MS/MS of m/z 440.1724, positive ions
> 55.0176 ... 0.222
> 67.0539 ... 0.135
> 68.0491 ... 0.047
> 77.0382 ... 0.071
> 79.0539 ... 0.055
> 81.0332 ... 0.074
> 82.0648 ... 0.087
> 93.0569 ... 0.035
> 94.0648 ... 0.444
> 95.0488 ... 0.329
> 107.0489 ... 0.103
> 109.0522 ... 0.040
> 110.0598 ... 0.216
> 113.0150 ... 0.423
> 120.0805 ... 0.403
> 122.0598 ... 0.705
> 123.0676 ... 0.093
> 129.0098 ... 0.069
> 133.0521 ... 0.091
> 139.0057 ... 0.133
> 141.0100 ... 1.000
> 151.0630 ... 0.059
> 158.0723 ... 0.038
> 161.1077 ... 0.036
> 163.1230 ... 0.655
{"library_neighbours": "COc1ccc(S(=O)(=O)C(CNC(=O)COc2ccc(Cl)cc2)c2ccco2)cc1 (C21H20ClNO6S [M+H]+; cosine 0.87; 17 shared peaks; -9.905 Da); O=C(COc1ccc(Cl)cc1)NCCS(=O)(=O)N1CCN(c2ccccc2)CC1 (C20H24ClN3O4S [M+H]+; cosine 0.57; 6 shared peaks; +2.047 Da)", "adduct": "[M+H]+", "formula": "C24H26ClN3O3", "smiles": "c1(Cl)ccc(OCC(=O)NCC(c2ccco2)N2CCN(c3ccccc3)CC2)cc1", "instrument": "Orbitrap ID-X", "collision_energy": "NCE 60%"}
